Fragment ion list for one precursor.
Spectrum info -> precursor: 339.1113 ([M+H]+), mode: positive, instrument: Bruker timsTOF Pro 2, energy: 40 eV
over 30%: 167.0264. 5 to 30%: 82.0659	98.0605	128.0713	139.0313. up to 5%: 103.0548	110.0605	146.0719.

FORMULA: C16H19ClN2O4
SMILES: O=C(NCc1cc(Cl)cc2c1OCC2)C1CCC(C(=O)O)NC1
